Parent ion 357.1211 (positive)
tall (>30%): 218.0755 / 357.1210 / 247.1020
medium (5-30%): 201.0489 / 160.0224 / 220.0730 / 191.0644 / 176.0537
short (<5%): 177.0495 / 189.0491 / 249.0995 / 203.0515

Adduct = [M+H]+
Candidate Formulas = C18H20N4S2 (+2.5 ppm), C17H17ClN6O (-4.0 ppm), C15H21F4O3P (-7.4 ppm); 102 CHNOPSFCl formulas within 10 ppm
Formula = C18H20N4S2
Fragments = 247.1020 C12H15N4S+; 218.0755 C11H12N3S+; 201.0489 C11H9N2S+; 191.0644 C10H11N2S+; 189.0491 C10H9N2S+
Smiles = Nc1nc(CN2CCc3sccc3C2)nc2sc3c(c12)CCCC3
Instrument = Bruker timsTOF Pro 2
Collision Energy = 20/40/60 eV combined
Ccs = 187.5
